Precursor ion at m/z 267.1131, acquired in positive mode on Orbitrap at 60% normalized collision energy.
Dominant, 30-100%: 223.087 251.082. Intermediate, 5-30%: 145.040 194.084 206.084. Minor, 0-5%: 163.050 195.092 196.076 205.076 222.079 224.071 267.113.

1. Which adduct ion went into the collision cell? [M+H]+
2. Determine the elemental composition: C16H14N2O2
3. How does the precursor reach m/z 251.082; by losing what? CH4
4. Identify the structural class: Organoheterocyclic compounds > Diazanaphthalenes > Benzodiazines
5. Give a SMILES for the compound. COc1cc2ncc(-c3ccccc3)nc2cc1OC
